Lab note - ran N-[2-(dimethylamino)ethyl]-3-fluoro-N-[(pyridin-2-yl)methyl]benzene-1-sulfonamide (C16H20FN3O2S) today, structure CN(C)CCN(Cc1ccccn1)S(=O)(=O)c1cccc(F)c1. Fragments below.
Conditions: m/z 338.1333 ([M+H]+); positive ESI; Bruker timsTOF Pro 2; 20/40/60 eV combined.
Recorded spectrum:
338.1341,0.85 [C16H21FN3O2S+];
293.0764,0.75 [C14H14FN2O2S+];
178.1345,1.00;
135.0921,0.07 [C8H11N2+];
133.0768,0.77;
121.0768,0.06;
119.0610,0.13;
106.0656,0.07 [C7H8N+];
93.0572,0.05 [C6H7N+];
92.0499,0.14 [C6H6N+];
79.0418,0.04 [C5H5N+];
72.0812,0.09 [C4H10N+]
